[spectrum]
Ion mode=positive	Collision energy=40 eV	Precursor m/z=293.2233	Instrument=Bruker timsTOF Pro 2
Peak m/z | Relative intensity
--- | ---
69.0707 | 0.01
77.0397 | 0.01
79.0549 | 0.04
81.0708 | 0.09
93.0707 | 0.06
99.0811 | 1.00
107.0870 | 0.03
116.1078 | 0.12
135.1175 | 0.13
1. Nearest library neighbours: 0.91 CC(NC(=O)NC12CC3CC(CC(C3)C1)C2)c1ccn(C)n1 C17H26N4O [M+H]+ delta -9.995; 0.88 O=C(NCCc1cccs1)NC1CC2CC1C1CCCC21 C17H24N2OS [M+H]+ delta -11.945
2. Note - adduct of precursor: [M+H]+
3. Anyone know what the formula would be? C17H28N2O2
4. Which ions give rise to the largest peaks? 135.1175 C10H15+, 116.1078 C6H14NO+, 99.0811 C6H11O+, 93.0707 C7H9+, 81.0708 C6H9+
5. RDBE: 5
6. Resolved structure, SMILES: O=C(NCC1CCOCC1)NC1CC2CC1C1CCCC21
